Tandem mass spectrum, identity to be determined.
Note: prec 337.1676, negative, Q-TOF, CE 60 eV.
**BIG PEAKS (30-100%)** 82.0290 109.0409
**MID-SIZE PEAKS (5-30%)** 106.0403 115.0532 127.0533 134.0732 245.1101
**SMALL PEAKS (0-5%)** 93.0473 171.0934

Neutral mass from [M-H]-: 337.1676 + 1.0073 = 338.1749 Da.
Accurate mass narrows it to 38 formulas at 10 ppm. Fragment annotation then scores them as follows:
C16H23FN4O3 -1.6 ppm, 100%
C19H22N4O2 +1.8 ppm, 100%
C9H20F2N10O2 +3.0 ppm, 100%
C17H27N2O3P -3.1 ppm, 100%
C16H26N4O2S -8.2 ppm, 100%
Rather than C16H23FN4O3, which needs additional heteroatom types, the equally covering C19H22N4O2 is selected (+1.8 ppm, RDBE 11).
Formulas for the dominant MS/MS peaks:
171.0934 C11H11N2-, loss of C8H10N2O2
134.0732 C7H8N3-, loss of C12H13NO2
127.0533 C5H7N2O2-, loss of C14H14N2
115.0532 C4H7N2O2-, loss of C15H14N2
109.0409 C5H5N2O-, loss of C14H16N2O
93.0473 C5H5N2-, loss of C14H16N2O2
82.0290 C4H4NO-, loss of C15H17N3O
Q: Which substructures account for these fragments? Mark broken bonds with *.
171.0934 *Cc1c(*)cnn1Cc1ccccc1
134.0732 *NC1CCCc2c1cnn2*
127.0533 *NC(=O)C1CCC(=O)N1
82.0290 *C1CCC(=O)N1
Record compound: N-(1-benzyl-4,5,6,7-tetrahydro-1H-indazol-4-yl)-5-oxopyrrolidine-2-carboxamide [C19H22N4O2] O=C1CCC(C(=O)NC2CCCc3c2cnn3Cc2ccccc2)N1
Can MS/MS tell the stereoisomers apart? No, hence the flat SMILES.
